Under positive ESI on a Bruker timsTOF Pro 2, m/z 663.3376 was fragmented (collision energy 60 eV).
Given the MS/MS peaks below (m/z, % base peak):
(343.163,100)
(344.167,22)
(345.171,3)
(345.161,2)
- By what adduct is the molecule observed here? [2M+Na]+
- Theoretical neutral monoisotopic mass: 320.1736
- Molecular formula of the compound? C17H24N2O4
- Label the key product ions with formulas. 343.163 C17H24N2NaO4+
